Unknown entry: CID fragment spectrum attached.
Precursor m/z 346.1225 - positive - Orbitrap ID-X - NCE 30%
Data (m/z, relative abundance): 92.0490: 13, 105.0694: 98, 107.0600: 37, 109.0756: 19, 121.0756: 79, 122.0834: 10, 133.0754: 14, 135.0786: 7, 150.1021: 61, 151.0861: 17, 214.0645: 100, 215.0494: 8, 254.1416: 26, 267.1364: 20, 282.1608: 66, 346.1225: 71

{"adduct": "[M+H]+", "formula": "C17H19N3O3S", "smiles": "c12cc(NC(=O)C(C)c3ccccc3)ccc1N(C)S(=O)(=O)N2C"}
